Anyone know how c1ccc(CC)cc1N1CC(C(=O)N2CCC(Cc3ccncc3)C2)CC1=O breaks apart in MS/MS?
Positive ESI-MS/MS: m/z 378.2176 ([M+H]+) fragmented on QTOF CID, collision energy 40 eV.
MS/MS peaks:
106.066: 20 / 119.074: 24 / 134.097: 999 / 146.097: 79 / 163.123: 28 / 217.134: 471 / 245.129: 674
Ion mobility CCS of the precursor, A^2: 188.2
